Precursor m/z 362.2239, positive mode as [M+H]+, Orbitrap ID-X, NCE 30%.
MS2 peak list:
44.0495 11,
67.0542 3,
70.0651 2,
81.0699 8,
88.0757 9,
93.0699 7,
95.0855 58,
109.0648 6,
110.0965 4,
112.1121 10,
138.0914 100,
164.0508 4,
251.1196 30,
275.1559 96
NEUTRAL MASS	361.2166
FORMULA	C20H28FN3O2
FRAGMENTS	275.1559 C16H20FN2O+; 251.1196 C13H16FN2O2+; 138.0914 C8H12NO+; 112.1121 C7H14N+; 95.0855 C7H11+; 88.0757 C4H10NO+; 81.0699 C6H9+; 44.0495 C2H6N+
SMILES	O=C(NCC(c1ccccc1F)N1CCOCC1)N1CCC(C2CC2)C1
